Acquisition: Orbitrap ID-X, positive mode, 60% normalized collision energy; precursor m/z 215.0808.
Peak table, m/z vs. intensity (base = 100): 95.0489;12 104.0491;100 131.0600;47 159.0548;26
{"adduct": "[M+H-H2O]+", "formula": "C12H12N2O3", "name": "nalidixic acid", "smiles": "CCn1cc(C(=O)O)c(=O)c2ccc(C)nc21", "reported_from": "Phaseolus vulgaris"}
